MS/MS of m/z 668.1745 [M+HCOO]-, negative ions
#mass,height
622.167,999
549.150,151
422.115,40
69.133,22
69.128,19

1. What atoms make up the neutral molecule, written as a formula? C29H27F2N7O5S
2. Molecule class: N-phenylureas
3. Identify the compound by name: Relugolix
4. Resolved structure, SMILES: CONC(=O)Nc1ccc(-c2sc3c(c2CN(C)C)c(=O)n(-c2ccc(OC)nn2)c(=O)n3Cc2c(F)cccc2F)cc1
5. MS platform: Orbitrap ID-X
6. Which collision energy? NCE 15%
